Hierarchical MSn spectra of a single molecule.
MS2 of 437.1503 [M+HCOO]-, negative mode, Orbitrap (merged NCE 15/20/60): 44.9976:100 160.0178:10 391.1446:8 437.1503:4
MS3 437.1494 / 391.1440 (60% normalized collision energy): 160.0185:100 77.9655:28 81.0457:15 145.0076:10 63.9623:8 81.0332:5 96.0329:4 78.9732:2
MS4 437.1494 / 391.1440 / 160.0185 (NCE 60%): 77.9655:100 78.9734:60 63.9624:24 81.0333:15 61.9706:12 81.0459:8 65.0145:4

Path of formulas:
C19H25N4O6S-, minus CH2O2 gives C18H23N4O4S-, minus C14H17NO2 gives C4H6N3O2S-
Question: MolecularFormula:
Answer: C18H24N4O4S
Question: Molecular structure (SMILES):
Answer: O=S(=O)(c1cn(C)cn1)N1CCC(C(=O)NCc2cccc(OC)c2)CC1
Question: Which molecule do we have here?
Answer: N-[(3-METHOXYPHENYL)METHYL]-1-[(1-METHYL-1H-IMIDAZOL-4-YL)SULFONYL]PIPERIDINE-4-CARBOXAMIDE
